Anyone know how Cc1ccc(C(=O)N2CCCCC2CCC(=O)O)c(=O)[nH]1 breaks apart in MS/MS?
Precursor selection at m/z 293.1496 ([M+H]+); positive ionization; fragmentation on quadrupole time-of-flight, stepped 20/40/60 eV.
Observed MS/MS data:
[(80.0501, 0.08) <C5H6N+>|(108.0448, 0.11) <C6H6NO+>|(136.0398, 1.00) <C7H6NO2+>|(140.1074, 0.11) <C8H14NO+>|(158.1180, 0.19) <C8H16NO2+>|(293.1500, 0.06) <C15H21N2O4+>]
CCS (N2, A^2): 164.9
